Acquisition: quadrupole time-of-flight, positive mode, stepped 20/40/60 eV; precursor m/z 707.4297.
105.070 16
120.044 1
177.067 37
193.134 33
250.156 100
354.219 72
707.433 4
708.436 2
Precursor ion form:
[2M+H]+
Monoisotopic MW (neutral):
353.2103
Deduce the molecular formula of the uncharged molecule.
C21H27N3O2
Which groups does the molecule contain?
amide; secondary amine; benzene ring
Elucidated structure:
CCN(CC)C(=O)c1cccc(NC(=O)CNC(C)c2ccccc2)c1
